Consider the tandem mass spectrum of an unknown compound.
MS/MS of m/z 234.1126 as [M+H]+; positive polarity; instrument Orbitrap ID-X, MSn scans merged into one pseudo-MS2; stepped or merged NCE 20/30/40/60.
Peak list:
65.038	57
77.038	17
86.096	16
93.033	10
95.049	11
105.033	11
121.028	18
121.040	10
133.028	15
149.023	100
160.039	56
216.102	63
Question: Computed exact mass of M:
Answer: 233.1052
Question: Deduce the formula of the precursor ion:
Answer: C13H16NO3+
Question: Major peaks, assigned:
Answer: 216.102 C13H14NO2+; 149.023 C8H5O3+; 65.038 C5H5+
Question: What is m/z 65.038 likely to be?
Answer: C5H5+
Question: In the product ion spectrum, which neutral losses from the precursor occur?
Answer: H2O (water) to 216.102, C5H11N (piperidine) to 149.023
Question: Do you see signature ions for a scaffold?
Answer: 105.033 = benzoyl, 77.038 = phenyl
Question: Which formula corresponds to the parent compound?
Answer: C13H15NO3
Question: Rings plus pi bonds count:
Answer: 7
Question: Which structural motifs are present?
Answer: carboxylic acid; amide; benzene ring; piperidine
Question: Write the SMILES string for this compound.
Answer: O=C(O)c1ccccc1C(=O)N1CCCCC1
